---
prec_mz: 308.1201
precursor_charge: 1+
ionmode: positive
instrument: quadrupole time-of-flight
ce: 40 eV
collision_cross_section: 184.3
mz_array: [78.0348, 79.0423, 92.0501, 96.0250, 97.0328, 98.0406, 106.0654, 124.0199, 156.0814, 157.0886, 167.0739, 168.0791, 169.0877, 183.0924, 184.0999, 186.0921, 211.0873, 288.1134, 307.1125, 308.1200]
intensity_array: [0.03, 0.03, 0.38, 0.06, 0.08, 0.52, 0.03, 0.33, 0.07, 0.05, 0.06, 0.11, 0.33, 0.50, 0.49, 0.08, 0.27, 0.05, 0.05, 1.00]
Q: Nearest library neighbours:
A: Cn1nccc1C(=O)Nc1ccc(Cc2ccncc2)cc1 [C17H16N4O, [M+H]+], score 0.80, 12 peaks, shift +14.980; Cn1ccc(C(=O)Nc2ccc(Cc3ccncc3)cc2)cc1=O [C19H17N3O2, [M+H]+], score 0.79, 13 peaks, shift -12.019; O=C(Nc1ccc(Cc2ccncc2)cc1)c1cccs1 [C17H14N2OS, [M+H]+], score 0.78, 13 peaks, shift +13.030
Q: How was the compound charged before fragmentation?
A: [M+H]+
Q: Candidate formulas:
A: C12H19ClF5N (+0.7 ppm), C18H14FN3O (+2.4 ppm), C18H17N3S (-4.9 ppm), C8H20F2N3O5P (+6.4 ppm), C7H16F3N5O5 (+8.0 ppm); 38 CHNOPSFCl formulas within 10 ppm
Q: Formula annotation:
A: C18H14FN3O
Q: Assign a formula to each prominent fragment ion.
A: 184.0999 C12H12N2+, 124.0199 C6H3FNO+, 98.0406 C5H5FN+
Q: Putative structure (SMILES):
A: O=C(Nc1ccc(Cc2ccncc2)cc1)c1ccncc1F
